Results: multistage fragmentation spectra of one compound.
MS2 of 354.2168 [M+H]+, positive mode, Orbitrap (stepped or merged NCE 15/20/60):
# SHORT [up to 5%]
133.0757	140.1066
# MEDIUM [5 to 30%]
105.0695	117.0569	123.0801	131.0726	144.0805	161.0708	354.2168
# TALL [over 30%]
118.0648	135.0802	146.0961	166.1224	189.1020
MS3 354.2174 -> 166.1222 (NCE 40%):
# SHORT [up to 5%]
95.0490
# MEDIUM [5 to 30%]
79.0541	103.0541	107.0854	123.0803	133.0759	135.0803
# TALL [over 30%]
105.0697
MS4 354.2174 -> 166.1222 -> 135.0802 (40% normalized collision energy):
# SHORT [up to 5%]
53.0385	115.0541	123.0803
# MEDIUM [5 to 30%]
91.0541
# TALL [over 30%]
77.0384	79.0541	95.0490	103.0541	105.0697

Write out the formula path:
C21H28N3O2+ -(C11H12N2O)-> C10H16NO+ -(CH5N)-> C9H11O+
Formula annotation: C21H27N3O2. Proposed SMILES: COc1ccc(C)cc1CN(C)C(=O)NCC1(c2ccccn2)CCC1.
